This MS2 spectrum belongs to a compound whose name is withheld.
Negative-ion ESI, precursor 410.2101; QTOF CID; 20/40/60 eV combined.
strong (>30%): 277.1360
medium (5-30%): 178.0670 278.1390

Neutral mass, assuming [M+HCOO]-: 410.2101 - 44.9982 = 365.2119 Da.
Formula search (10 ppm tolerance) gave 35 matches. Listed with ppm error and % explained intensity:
C19H28FN3O3 +1.2 ppm, 100%
C9H26F3N9O3 +2.3 ppm, 100%
C22H27N3O2 +4.3 ppm, 100%
C17H25F2N7 -5.6 ppm, 100%
C15H24FN9O +8.5 ppm, 100%
Spectrum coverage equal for C19H28FN3O3 and C22H27N3O2. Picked C19H28FN3O3, +1.2 ppm, RDBE 7.
The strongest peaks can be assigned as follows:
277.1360 C15H18FN2O2-, loss of C5H11NO3
178.0670 C10H9FNO-, loss of C10H20N2O4
The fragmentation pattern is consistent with Cc1ccc(C(C)NC(=O)N2CCCC(O)(CC(=O)N(C)C)C2)cc1F, formula C19H28FN3O3.
